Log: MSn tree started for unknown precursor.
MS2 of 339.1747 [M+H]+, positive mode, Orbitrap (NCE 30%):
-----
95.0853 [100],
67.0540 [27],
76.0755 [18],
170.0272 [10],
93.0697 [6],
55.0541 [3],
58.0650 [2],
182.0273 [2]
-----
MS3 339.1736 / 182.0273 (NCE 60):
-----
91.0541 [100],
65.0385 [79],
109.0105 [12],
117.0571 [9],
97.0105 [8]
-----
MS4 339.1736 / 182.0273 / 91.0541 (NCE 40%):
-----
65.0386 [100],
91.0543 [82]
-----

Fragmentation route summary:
C17H27N2O3S+, minus C9H19NO gives C8H8NO2S+, minus CHNO2S gives C7H7+
FORMULA	C17H26N2O3S
SMILES	c1cccc(S(=O)(=O)N(C)CCO)c1CNC1CCC12CCC2
